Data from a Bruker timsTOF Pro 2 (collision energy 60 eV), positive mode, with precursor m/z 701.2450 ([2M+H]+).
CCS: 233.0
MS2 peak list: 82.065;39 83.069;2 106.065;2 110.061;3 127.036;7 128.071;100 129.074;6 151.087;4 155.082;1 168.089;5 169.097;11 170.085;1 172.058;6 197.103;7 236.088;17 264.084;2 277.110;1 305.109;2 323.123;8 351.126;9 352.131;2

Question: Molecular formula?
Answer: C16H16F2N4O3
Question: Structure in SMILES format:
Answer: O=C(Cc1cccc(F)c1F)NC1CC(C(=O)O)CC1n1ccnn1
